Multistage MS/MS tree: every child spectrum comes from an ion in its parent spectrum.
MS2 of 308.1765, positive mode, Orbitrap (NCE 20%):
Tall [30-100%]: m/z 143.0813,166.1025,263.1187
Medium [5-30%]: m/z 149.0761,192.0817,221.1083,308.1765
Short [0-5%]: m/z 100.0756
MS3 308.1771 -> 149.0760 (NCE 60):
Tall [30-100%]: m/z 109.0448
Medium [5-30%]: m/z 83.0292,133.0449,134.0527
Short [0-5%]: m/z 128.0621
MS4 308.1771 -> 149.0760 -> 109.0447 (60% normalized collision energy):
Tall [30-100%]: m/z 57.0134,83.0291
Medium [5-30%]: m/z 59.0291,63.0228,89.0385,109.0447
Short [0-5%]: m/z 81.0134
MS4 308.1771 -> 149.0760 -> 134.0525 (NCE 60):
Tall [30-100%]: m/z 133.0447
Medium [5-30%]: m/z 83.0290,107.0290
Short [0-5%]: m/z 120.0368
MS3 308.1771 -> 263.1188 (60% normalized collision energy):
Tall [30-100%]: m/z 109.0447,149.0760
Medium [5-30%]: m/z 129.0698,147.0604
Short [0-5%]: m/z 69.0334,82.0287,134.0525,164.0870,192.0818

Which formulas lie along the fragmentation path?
C16H23FN3O2+ -(C6H13N3O2)-> C10H10F+ -(C3H4)-> C7H6F+
C16H23FN3O2+ -(C6H13N3O2)-> C10H10F+ -(CH3)-> C9H7F+
C16H23FN3O2+ -(C2H7N)-> C14H16FN2O2+
Q: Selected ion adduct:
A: [M+H]+
Q: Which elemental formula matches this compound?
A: C16H22FN3O2
Q: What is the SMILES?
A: CN(C)C(=O)CCNC(=O)N1CCCC1c1cccc(F)c1
